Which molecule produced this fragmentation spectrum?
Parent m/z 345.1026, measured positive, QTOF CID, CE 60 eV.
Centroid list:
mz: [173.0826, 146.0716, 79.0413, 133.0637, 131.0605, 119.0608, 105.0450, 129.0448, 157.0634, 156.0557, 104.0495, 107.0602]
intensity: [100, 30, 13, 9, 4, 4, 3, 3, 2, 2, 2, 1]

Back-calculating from [M+H]+, 345.1026 - 1.0073 yields a neutral mass of 344.0953 Da.
Within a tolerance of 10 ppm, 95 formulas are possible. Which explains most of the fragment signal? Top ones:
C16H14ClFN6 +0.2 ppm, 100%
C24H12N2O +1.0 ppm, 100%
C16H16N4O3S +2.9 ppm, 100%
In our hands C16H16N4O3S and C24H12N2O covered the product ions equally; we went with C16H16N4O3S (+2.9 ppm, RDBE 11).
Fragment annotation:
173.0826 C9H9N4+, loss of C7H8O3S
146.0716 C8H8N3+, loss of C8H9NO3S
129.0448 C8H5N2+, loss of C8H12N2O3S
79.0413 C5H5N+, loss of C11H12N3O3S
Fragment-to-structure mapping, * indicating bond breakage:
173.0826 *Nc1cc(-c2ccncc2)nn1C
146.0716 *c1cc(-c2ccncc2)nn1*
79.0413 *c1ccncc1
Compound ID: 2-methoxy-N-[1-methyl-3-(pyridin-4-yl)-1H-pyrazol-5-yl]benzene-1-sulfonamide; molecular formula C16H16N4O3S; SMILES COc1ccccc1S(=O)(=O)Nc1cc(-c2ccncc2)nn1C
